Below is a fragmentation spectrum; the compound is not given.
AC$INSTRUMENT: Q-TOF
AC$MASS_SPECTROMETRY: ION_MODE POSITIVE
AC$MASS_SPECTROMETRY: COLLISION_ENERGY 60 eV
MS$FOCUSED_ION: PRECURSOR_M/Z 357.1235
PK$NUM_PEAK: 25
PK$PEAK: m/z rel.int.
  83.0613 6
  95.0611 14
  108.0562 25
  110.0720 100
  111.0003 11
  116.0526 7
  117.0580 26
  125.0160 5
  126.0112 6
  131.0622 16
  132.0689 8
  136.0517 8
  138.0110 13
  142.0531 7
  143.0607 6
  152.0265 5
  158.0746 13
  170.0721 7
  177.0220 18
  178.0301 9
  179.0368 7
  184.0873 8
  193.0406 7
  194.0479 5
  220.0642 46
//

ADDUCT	[M+H]+
FORMULA	C17H17ClN6O
SMILES	Cn1cc(N2CCC(Nc3ccn(-c4ccccc4Cl)n3)C2=O)cn1
NAME	3-{[1-(2-chlorophenyl)-1H-pyrazol-3-yl]amino}-1-(1-methyl-1H-pyrazol-4-yl)pyrrolidin-2-one
